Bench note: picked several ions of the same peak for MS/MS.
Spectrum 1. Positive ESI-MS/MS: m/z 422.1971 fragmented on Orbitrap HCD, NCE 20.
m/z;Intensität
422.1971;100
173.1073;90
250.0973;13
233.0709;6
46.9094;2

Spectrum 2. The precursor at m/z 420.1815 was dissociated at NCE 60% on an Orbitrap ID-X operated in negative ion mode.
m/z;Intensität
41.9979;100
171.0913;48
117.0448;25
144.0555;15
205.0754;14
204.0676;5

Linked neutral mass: 421.1898 from 422.1971 as [M+H]+, 421.1888 from 420.1815 as [M-H]-
FORMULA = C26H23N5O
FRAGMENTS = from the [M+H]+ precursor, 250.0973 C15H12N3O+; 233.0709 C15H9N2O+; 173.1073 C11H13N2+
SMILES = CC(C)C(NC(=O)c1cc(-c2cccnc2)nc2ccccc12)c1nc2ccccc2[nH]1
